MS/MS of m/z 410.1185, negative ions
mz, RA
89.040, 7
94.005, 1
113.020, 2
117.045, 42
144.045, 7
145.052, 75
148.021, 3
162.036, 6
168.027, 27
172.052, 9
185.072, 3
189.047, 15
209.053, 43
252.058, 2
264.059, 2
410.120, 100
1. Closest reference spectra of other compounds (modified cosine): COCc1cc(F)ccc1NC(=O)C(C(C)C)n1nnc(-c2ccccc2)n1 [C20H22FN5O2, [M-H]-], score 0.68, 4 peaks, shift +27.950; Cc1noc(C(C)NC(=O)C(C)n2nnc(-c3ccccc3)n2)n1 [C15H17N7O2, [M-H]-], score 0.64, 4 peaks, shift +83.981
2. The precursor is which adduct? [M-H]-
3. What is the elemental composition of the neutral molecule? C19H15F2N7O2
4. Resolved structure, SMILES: O=C(Cc1noc(Cn2nnc(-c3ccccc3)n2)n1)NCc1ccc(F)cc1F
5. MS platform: Bruker timsTOF Pro 2
6. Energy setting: 20/40/60 eV combined
7. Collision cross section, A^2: 189.6
